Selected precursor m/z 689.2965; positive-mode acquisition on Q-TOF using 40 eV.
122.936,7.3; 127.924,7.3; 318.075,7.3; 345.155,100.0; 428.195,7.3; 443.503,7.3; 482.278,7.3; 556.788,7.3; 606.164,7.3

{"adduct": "[2M+H]+", "formula": "C15H19F3N4O2"}
